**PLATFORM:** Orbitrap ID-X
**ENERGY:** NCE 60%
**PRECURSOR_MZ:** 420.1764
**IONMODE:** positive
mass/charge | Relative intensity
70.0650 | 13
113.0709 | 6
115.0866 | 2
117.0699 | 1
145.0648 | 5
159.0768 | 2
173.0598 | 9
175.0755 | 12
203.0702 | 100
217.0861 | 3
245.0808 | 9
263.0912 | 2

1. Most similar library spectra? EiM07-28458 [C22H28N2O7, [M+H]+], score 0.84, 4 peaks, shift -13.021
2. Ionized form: [M+H]+
3. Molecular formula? C20H25N3O7
4. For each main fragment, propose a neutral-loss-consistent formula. 245.0808 C14H13O4+; 203.0702 C12H11O3+; 175.0755 C11H11O2+; 173.0598 C11H9O2+; 70.0650 C4H8N+
5. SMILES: COc1cc2oc(=O)cc(C)c2cc1CCC(=O)NC(CCCNC(N)=O)C(=O)O
6. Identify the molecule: EiM08-08815
